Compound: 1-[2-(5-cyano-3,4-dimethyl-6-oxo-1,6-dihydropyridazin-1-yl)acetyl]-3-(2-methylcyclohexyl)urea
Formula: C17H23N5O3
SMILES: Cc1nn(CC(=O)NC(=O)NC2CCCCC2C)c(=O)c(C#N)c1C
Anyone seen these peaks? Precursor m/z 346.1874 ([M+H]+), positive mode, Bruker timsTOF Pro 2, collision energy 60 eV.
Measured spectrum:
(80.0505,22) <C5H6N+>;(95.0610,13) <C5H7N2+>;(106.0530,18) <C6H6N2+>;(107.0610,41) <C6H7N2+>;(134.0482,31);(134.0720,54) <C7H8N3+>;(135.0558,58) <C7H7N2O+>;(162.0670,100) <C8H8N3O+>
Collision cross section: 181.1
